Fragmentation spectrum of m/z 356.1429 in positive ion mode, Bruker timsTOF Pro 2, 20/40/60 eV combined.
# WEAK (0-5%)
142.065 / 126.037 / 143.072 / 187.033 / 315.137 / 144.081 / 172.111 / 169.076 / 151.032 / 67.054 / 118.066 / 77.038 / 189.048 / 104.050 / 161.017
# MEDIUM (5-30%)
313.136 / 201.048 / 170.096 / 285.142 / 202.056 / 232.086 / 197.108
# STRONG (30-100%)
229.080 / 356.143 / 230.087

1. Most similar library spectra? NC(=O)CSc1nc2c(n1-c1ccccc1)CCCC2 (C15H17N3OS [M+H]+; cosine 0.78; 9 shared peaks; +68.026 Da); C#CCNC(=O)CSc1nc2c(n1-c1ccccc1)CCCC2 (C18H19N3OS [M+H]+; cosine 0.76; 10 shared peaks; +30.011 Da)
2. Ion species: [M+H-NH3]+
3. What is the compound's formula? C19H24N4O2S
4. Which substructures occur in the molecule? amide; imide; urea; thioether; benzene ring; imidazole
5. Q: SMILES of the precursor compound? C1CCc2c(nc(SC(C(=O)NC(N)=O)C(C)C)n2-c2ccccc2)C1
